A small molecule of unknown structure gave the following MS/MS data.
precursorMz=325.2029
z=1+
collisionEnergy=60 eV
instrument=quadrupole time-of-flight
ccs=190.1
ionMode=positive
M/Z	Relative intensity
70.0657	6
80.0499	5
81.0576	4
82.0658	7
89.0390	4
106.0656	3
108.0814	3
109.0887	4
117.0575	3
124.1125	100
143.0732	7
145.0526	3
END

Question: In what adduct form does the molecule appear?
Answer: [M+H]+
Question: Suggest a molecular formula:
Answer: C19H24N4O
Question: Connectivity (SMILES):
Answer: O=C(Nc1ccc(Cn2cccn2)cc1)C(C1CC1)N1CCCC1
Question: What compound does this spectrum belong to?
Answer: 2-cyclopropyl-N-{4-[(1H-pyrazol-1-yl)methyl]phenyl}-2-(pyrrolidin-1-yl)acetamide
